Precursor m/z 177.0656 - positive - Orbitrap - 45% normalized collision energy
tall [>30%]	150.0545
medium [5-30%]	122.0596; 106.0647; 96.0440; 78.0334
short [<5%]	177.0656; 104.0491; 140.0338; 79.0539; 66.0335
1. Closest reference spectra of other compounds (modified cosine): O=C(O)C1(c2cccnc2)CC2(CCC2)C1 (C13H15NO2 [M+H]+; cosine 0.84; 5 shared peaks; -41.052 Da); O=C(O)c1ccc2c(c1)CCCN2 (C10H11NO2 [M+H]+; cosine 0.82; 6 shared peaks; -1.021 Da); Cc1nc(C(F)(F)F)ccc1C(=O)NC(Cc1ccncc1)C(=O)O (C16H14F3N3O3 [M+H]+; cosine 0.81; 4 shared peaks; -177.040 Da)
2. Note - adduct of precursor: [M+H]+
3. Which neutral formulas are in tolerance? C9H8N2O2 (-1.4 ppm), C4H9ClN6 (+3.4 ppm)
4. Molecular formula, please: C9H8N2O2
5. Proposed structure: n12ccc(C(=O)O)cc1c(C)nc2
6. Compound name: 1-methylimidazo[1,5-a]pyridine-7-carboxylic acid
